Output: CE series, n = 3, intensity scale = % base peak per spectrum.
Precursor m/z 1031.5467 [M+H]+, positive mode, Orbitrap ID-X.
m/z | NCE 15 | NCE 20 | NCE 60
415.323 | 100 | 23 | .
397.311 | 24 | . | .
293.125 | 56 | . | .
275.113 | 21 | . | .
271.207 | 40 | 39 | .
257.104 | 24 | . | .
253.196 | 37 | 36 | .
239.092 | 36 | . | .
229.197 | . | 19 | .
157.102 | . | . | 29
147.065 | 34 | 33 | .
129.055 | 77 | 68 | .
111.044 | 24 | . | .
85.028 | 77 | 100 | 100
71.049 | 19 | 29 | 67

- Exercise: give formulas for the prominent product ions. 147.065 C6H11O4+, 129.055 C6H9O3+, 111.044 C6H7O2+, 85.028 C4H5O2+, 71.049 C4H7O+
- Predicted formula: C51H82O21
- Known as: Pseudoprotodioscin
- Predicted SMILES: CC1OC(OC2C(CO)OC(OC3CCC4(C)C(=CCC5C4CCC4(C)C5CC5OC(CCC(C)COC6OC(CO)C(O)C(O)C6O)=C(C)C54)C3)C(OC3OC(C)C(O)C(O)C3O)C2O)C(O)C(O)C1O
